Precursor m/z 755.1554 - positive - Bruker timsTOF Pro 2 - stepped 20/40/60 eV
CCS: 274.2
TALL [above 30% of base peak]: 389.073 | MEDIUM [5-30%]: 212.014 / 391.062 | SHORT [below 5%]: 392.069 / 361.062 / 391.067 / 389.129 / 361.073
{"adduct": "[2M+Na]+", "formula": "C15H18N4O3S2", "fragments": "212.014 C10H7NNaOS+", "smiles": "Cc1nnsc1C(=O)Nc1ccc(S(=O)(=O)N2CCCCC2)cc1"}
